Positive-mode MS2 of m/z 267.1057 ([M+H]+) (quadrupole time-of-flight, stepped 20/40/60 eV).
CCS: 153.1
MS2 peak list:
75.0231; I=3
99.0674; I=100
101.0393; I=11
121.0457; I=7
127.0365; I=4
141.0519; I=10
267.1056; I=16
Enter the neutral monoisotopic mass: 266.0979
What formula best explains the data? C12H12F2N4O
Substructure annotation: amide; benzene ring; aryl fluoride
Candidate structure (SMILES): n1ncn(C)c1NC(=O)CCc1cc(F)ccc1F
What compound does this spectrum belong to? 3-(2,5-difluorophenyl)-N-(4-methyl-4H-1,2,4-triazol-3-yl)propanamide
